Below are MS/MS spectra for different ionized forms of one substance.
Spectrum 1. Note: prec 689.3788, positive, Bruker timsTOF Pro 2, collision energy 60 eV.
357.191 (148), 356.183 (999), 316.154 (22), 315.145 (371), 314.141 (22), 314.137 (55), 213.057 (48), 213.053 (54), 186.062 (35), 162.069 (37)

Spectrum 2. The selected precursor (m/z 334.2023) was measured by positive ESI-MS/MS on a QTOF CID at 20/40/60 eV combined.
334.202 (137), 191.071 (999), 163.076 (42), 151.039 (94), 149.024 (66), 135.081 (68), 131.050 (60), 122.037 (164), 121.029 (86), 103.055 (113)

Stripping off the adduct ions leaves 333.1948 from 689.3788 as [2M+Na]+, 333.1950 from 334.2023 as [M+H]+.
What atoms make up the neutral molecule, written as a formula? C19H27NO4
Can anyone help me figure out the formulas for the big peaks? from the [2M+Na]+ precursor, 356.183 C19H27NNaO4+, 314.137 C16H21NNaO4+, 213.053 C11H10NaO3+, 162.069 C10H10O2+
Structure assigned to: 1-[3-methoxy-4-(prop-2-en-1-yloxy)benzoyl]-4-(methoxymethyl)azepane
What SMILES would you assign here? C=CCOc1ccc(C(=O)N2CCCC(COC)CC2)cc1OC
